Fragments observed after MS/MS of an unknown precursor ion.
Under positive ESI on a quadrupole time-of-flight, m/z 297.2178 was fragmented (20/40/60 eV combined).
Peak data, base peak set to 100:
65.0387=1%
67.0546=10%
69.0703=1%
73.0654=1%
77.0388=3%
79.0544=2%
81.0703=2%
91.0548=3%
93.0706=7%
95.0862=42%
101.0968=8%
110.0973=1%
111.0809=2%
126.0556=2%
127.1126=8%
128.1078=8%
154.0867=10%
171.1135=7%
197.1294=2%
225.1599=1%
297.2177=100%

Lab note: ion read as [M+H]+, so M = 297.2178 - 1.0073 = 296.2105 Da.
The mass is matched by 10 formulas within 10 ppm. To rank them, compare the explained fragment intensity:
C16H28N2O3 +1.8 ppm, 100%
C14H25FN6 -6.6 ppm, 75%
C9H28N8OS -0.5 ppm, 38%
Peak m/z 154.0867 is consistent with C8H12NO2+, a subformula of C16H28N2O3 but not of C14H25FN6.
Record: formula C16H28N2O3; mass accuracy +1.8 ppm; RDBE 4; chosen by fragment support.
Top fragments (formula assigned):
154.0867 C8H12NO2+, loss of C8H17NO
128.1078 C7H14NO+, loss of C9H15NO2
101.0968 C6H13O+, loss of C10H16N2O2
95.0862 C7H11+, loss of C9H18N2O3
67.0546 C5H7+, loss of C11H22N2O3
Candidate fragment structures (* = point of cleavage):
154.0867 *C(=O)N1CCC2(CCOC2)C1
128.1078 *N1CCC2(CCOC2)C1
101.0968 *C(C)(C)C(*)(C)OC
95.0862 *C1CC(*)(C)C1(C)C
Which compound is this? N-(3-methoxy-2,2,3-trimethylcyclobutyl)-2-oxa-7-azaspiro[4.4]nonane-7-carboxamide, C16H28N2O3, SMILES COC1(C)CC(NC(=O)N2CCC3(CCOC3)C2)C1(C)C.
